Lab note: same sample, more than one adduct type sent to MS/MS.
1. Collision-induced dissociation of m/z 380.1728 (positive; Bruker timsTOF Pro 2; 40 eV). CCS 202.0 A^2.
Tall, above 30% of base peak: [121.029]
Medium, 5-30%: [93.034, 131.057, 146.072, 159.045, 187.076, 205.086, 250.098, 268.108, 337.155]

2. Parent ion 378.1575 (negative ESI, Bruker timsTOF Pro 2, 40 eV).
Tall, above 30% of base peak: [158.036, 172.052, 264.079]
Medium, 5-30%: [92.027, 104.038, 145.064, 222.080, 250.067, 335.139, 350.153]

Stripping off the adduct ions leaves 379.1655 from 380.1728 as [M+H]+, 379.1648 from 378.1575 as [M-H]-.
- Anyone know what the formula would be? C20H21N5O3
- Fragmentation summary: from the [M-H]- precursor, 145.064 C10H9O-
- Structure, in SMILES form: Cc1nnnn1-c1cccc(NC(=O)c2cccc(OCC3CCCO3)c2)c1
